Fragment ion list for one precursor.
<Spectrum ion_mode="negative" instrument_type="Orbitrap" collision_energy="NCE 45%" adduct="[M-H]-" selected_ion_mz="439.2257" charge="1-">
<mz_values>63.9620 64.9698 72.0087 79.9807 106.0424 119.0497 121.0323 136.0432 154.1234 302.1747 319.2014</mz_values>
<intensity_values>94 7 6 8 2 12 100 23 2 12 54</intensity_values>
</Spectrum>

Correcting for [M-H]-, the parent compound comes out at 439.2257 + 1.0073 = 440.2330 Da.
Elemental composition C22H36N2O5S (-3.4 ppm, RDBE 6), picked from 56 formulas within 5 ppm.
Fragment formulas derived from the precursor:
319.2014 C18H27N2O3-, loss of C4H8O2S
302.1747 C18H24NO3-, loss of C4H11NO2S
136.0432 C4H10NO2S-, loss of C18H25NO3
121.0323 C4H9O2S-, loss of C18H26N2O3
119.0497 C8H7O-, loss of C14H28N2O4S
79.9807 H2NO2S-, loss of C22H33NO3
63.9620 O2S-, loss of C22H35N2O3
Substructures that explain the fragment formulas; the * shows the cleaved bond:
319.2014 *NC(Cc1ccc(OCCCCC2CCNCC2)cc1)C(=O)O
302.1747 *C(Cc1ccc(OCCCCC2CCNCC2)cc1)C(=O)O
136.0432 *NS(=O)(=O)CCCC
121.0323 *S(=O)(=O)CCCC
Chemical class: Carboxylic acids and derivatives / Amino acids, peptides, and analogues
Compound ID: tirofiban; molecular formula C22H36N2O5S; SMILES CCCCS(=O)(=O)NC(Cc1ccc(OCCCCC2CCNCC2)cc1)C(=O)O
